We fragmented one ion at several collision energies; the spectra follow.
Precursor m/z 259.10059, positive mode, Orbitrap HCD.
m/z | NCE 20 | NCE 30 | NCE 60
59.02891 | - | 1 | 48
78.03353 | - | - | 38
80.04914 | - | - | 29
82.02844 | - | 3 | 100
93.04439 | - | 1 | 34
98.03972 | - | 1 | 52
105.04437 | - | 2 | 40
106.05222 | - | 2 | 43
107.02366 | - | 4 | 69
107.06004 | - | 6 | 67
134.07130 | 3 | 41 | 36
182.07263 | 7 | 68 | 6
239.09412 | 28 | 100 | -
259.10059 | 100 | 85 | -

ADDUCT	[M+H]+
FRAGMENTS	239.09412 C10H12FN4O2+, 182.07263 C8H9FN3O+, 107.02366 C5H3N2O+, 93.04439 C5H5N2+, 59.02891 C3H4F+
FORMULA	C10H12F2N4O2
SMILES	Cn1c(NCC(C)(F)F)c(C#N)c(=O)n(C)c1=O
